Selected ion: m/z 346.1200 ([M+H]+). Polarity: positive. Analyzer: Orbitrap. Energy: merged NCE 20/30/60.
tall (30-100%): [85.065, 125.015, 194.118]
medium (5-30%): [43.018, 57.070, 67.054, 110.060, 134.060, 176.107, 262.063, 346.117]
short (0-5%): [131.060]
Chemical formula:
C19H20ClNO3
Notes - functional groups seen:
amide, benzene ring, aryl chloride
Deduced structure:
O=C(Cc1ccc(Cl)cc1)Nc1ccccc1OCC1CCCO1
